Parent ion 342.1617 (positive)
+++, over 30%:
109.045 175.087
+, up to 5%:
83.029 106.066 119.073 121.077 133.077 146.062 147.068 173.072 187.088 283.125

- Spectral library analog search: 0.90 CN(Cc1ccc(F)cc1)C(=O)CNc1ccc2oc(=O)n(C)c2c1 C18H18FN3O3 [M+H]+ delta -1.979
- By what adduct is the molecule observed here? [M+H]+
- Monoisotopic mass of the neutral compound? 341.1540
- Molecular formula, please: C19H20FN3O2
- Annotated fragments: 283.125 C17H16FN2O+; 147.068 C9H9NO+; 109.045 C7H6F+
- Diagnostic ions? 109.045 = fluorobenzyl
- Moieties: amide; lactam; aniline nitrogen; benzene ring; aryl fluoride
- Predicted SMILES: c12ccc(NCC(=O)N(C)Cc3ccc(F)cc3)cc1NC(=O)CC2
- Which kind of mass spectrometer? Bruker timsTOF Pro 2
- Energy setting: 40 eV
- CCS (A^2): 185.0
